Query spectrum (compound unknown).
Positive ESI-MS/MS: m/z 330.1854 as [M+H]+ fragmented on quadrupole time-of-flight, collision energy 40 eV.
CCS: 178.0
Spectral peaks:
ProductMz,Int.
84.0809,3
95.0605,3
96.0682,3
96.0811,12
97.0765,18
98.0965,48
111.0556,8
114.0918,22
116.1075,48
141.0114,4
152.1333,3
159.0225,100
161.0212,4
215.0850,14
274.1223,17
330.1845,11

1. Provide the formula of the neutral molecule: C15H27N3O3S
2. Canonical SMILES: Cc1nn(CC(C)C)c(C)c1S(=O)(=O)N1CC(C)C(CO)C1
